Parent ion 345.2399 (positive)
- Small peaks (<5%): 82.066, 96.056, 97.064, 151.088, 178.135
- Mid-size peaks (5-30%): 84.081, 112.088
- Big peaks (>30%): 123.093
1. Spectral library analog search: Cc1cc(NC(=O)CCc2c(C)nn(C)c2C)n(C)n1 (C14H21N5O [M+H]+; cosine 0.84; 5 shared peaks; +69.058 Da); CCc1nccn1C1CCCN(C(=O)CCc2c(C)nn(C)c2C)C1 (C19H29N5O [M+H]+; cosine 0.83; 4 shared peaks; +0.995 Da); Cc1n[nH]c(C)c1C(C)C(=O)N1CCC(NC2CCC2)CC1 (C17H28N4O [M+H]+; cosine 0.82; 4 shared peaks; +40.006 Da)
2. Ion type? [M+H]+
3. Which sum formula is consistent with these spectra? C18H28N6O
4. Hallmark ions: 84.081 = tetrahydropyridinium (piperidine type)
5. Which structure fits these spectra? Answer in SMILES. C1CCN(C(=O)Cc2c(C)nn(C)c2C)C(c2n[nH]c(C(C)C)n2)C1
6. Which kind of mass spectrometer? Bruker timsTOF Pro 2
7. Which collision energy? 60 eV
8. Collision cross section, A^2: 189.9
